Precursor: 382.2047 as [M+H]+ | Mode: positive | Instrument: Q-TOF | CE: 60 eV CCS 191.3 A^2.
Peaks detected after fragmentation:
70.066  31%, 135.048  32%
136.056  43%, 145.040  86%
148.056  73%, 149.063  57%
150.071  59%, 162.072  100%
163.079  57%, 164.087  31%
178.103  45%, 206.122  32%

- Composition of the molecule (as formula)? C21H24FN5O
- Best-matching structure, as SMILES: CC(NC(=O)c1n[nH]c2ccccc12)c1cc(F)ccc1N1CCN(C)CC1
